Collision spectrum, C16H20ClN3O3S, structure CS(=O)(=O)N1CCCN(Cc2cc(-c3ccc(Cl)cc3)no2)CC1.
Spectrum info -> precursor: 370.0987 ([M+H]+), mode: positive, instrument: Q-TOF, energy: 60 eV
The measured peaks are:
large [30-100%] | 111.0922, 82.0653, 148.0433
medium [5-30%] | 138.0110, 111.0001, 191.0856, 70.0654, 83.0726, 97.0765, 164.0266, 68.0498, 83.0605, 69.0575, 138.9956, 85.0887, 136.0431, 84.0809
Ion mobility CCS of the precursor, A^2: 189.6
